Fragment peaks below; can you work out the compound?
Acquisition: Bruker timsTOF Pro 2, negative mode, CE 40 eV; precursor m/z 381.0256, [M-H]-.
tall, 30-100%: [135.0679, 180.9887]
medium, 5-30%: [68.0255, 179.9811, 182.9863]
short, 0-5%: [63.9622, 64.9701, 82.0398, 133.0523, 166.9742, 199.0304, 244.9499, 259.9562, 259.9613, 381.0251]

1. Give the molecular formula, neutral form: C15H15ClN4O2S2
2. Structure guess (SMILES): Cc1sc2ccc(Cl)cc2c1S(=O)(=O)NC1CCCn2ncnc21
